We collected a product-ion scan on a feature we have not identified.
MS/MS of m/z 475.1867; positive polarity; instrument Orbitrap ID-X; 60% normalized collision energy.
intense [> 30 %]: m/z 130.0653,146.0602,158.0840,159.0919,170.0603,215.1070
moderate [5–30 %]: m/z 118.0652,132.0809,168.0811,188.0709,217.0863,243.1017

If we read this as [M+H]+, the neutral should be 475.1867 - 1.0073 = 474.1794 Da.
We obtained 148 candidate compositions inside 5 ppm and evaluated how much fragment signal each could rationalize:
C19H28ClFN6O5 +0.1 ppm, 100%
C18H28FN6O6P +0.5 ppm, 100%
C27H26N2O6 +0.7 ppm, 100%
C20H26N8O4S -0.7 ppm, 100%
Candidate C27H26N2O6 preferred (+0.7 ppm, RDBE 16); candidates such as C20H26N8O4S achieve the same coverage only with more heteroatom kinds.
Breaking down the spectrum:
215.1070 C14H15O2+, loss of C13H12N2O4
170.0603 C11H8NO+, loss of C16H19NO5
159.0919 C10H11N2+, loss of C17H16O6; tryptophan immonium
158.0840 C10H10N2+, loss of C17H17O6
130.0653 C9H8N+, loss of C18H19NO6; indolylmethyl (quinolinium)
How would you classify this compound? Organic acids and derivatives / Carboxylic acids and derivatives
Annotation: CC(Oc1ccc2c3c(c(=O)oc2c1)CCCC3)C(=O)NC(Cc1c[nH]c2ccccc12)C(=O)O, C27H26N2O6
